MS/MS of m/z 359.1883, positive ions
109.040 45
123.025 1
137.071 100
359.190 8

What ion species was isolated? [M+H]+. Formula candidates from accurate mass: C10H26N6O8 (-0.5 ppm), C14H26F4N4S (-1.1 ppm), C19H23FN4O2 (+1.4 ppm), C20H32Cl2O (-5.6 ppm), C17H22F4N4 (+8.3 ppm); 62 CHNOPSFCl formulas within 10 ppm. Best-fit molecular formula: C19H23FN4O2. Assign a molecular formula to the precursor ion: C19H24FN4O2+. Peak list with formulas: 137.071 C7H9N2O+; 109.040 C5H5N2O+. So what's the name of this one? 1-(1-ethyl-5-methyl-1H-pyrazole-4-carbonyl)-4-(4-fluorobenzoyl)-1,4-diazepane. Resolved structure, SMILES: CCn1ncc(C(=O)N2CCCN(C(=O)c3ccc(F)cc3)CC2)c1C. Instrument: Bruker timsTOF Pro 2. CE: 20/40/60 eV combined. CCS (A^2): 180.3.
